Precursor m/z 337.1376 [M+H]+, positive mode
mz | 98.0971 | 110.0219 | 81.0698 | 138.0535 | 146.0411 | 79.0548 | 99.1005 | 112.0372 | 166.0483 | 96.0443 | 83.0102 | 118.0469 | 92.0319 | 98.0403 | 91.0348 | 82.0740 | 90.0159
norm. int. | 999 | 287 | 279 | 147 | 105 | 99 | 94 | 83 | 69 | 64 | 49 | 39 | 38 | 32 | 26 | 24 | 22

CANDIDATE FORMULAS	C14H19F3N2O4 (+1.9 ppm), C14H23Cl2FN4 (+5.8 ppm), C22H18F2O (-6.7 ppm), C12H17ClN10 (-6.8 ppm); 62 CHNOPSFCl formulas within 10 ppm
FORMULA	C14H19F3N2O4
FRAGMENTS	166.0483 C6H7F3NO+, 146.0411 C6H6F2NO+, 138.0535 C5H7F3N+, 112.0372 C3H5F3N+, 110.0219 C3H3F3N+, 98.0971 C6H12N+, 81.0698 C6H9+, 79.0548 C6H7+
SMILES	O=C(O)C1(NC(=O)C2CC(=O)N(CC(F)(F)F)C2)CCCCC1
INSTRUMENT	Bruker timsTOF Pro 2
COLLISION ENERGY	60 eV
CCS	165.8
